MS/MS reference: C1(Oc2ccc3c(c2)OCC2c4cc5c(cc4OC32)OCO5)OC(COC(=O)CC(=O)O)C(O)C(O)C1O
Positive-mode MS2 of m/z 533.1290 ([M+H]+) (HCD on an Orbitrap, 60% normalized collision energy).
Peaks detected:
strong (>30%): 123.0440 [C7H7O2+] 151.0390 [C8H7O3+]
medium (5-30%): 147.0442 [C9H7O2+] 175.0395 [C10H7O3+]
weak (<5%): 67.0540 81.0335 [C5H5O+] 85.0281 [C4H5O2+] 95.0490 [C6H7O+] 135.0441 [C8H7O2+] 163.0392 [C9H7O3+] 227.0710 [C14H11O3+] 255.0658 [C15H11O4+]
